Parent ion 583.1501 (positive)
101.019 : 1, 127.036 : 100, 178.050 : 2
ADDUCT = [2M+H]+
NEUTRAL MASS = 291.0707
FORMULA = C15H11F2NO3
FRAGMENTS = 127.036 C7H5F2+
SMILES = O=C1COc2cccc(OCc3ccc(F)c(F)c3)c2N1
INSTRUMENT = Bruker timsTOF Pro 2
COLLISION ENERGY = 60 eV
CCS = 218.5
